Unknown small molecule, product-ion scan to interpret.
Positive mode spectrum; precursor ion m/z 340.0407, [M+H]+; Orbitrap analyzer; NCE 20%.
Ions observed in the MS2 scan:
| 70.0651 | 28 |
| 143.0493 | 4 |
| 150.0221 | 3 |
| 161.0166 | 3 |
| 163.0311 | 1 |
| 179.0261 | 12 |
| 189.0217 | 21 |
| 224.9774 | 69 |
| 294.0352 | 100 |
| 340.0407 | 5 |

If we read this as [M+H]+, the neutral should be 340.0407 - 1.0073 = 339.0334 Da.
Tolerance 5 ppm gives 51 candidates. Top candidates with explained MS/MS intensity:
C8H13F4N3O3S2 -0.1 ppm, 98%
C15H14ClNO4S +0.6 ppm, 99%
C10H11F2N3O6S -0.7 ppm, 99%
C14H14NO5PS +1.2 ppm, 99%
C12H16F2NO2PS2 +1.8 ppm, 99%
The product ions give C15H14ClNO4S and C10H11F2N3O6S the same support; formula: C15H14ClNO4S (+0.6 ppm, RDBE 9).
Main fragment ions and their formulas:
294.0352 C14H13ClNO2S+, loss of formic acid (or H2O + CO) (CH2O2)
224.9774 C10H6ClO2S+, loss of C5H9NO2
150.0221 C4H8NO3S+, loss of C11H7ClO
70.0651 C4H8N+, loss of C11H7ClO4S; pyrrolinium (proline/pyrrolidine immonium)
Bond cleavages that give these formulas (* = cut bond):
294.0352 *C1CCCN1S(=O)(=O)c1cccc2cccc(Cl)c12
224.9774 *S(=O)(=O)c1cccc2cccc(Cl)c12
70.0651 *C1CCCN1*
Best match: O=C(O)C1CCCN1S(=O)(=O)c1cccc2cccc(Cl)c12 [C15H14ClNO4S]
